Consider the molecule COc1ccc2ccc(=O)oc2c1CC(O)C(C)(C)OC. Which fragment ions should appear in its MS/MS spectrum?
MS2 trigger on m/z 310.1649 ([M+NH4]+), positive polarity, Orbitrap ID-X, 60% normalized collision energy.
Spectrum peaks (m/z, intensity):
[189.055, 31] = C11H9O3+ | [161.060, 5] = C10H9O2+ | [159.044, 8] = C10H7O2+ | [133.065, 2] = C9H9O+ | [131.049, 100] = C9H7O+ | [105.070, 2] | [103.054, 12] = C8H7+
